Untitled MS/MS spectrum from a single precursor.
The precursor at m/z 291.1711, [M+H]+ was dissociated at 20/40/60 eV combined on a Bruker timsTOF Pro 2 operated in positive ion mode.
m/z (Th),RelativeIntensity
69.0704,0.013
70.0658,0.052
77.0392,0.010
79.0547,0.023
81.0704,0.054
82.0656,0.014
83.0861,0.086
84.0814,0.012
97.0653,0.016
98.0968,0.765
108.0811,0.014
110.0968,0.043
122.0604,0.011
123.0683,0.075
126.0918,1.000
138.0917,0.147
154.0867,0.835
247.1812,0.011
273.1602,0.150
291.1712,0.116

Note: [M+H]+ assumed; M = 291.1711 - 1.0073 = 290.1638 Da.
A 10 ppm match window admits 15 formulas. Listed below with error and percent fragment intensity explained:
C13H23FN2O4 -1.2 ppm, 93%
C16H22N2O3 +2.7 ppm, 98%
C10H23N6O2P +6.2 ppm, 98%
C9H19FN8O2 +8.0 ppm, 93%
Rather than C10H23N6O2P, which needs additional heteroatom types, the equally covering C16H22N2O3 is selected (+2.7 ppm, RDBE 7).
Reading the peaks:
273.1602 C16H21N2O2+, loss of water (H2O)
154.0867 C8H12NO2+, loss of C8H11NO
138.0917 C8H12NO+, loss of C8H11NO2
126.0918 C7H12NO+, loss of C9H11NO2
123.0683 C7H9NO+, loss of C9H14NO2
98.0968 C6H12N+, loss of C10H11NO3
83.0861 C6H11+, loss of C10H12N2O3
81.0704 C6H9+, loss of C10H14N2O3
70.0658 C4H8N+, loss of C12H15NO3
Rough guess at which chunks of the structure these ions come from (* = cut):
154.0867 *C(=O)C1(C)CCCCNC1=O
138.0917 *Nc1cc(C)ccc1OC
126.0918 *C1(C)CCCCNC1=O
70.0658 *CCCCN*
Identified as N-(2-methoxy-5-methylphenyl)-3-methyl-2-oxoazepane-3-carboxamide (C16H22N2O3); SMILES: Cc1ccc(OC)c(NC(=O)C2(C)CCCCNC2=O)c1
